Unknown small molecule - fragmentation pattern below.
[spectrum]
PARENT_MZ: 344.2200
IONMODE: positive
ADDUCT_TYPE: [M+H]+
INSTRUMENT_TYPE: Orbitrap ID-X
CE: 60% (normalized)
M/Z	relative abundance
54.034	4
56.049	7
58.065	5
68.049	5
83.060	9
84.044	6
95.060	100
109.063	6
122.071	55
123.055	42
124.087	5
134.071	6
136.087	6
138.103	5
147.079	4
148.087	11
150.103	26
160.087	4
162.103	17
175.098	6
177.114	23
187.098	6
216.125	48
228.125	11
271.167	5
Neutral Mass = 343.2121
Precursor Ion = C17H26N7O+
Fragments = 216.125 C11H14N5+, 150.103 C8H12N3+, 123.055 C6H7N2O+, 122.071 C6H8N3+, 95.060 C5H7N2+
Formula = C17H25N7O
Rdbe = 9
Groups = amide; tertiary amine; aniline nitrogen; piperidine; imidazole; pyrimidine
Smiles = CN(C)C(C(=O)N1CCCC(c2ccnc(N)n2)C1)c1cncn1C
